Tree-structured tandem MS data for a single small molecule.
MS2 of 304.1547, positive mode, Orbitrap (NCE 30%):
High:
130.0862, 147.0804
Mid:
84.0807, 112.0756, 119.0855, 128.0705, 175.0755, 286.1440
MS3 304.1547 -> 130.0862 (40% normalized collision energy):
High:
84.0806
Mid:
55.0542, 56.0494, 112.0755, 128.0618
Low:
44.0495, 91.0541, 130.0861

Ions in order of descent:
C17H22NO4+ -(C11H10O2)-> C6H12NO2+
{"adduct": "[M+H]+", "formula": "C17H21NO4", "smiles": "C1(C(=O)O)CCCN(C(=O)C2Cc3cc(C)c(C)cc3O2)C1"}
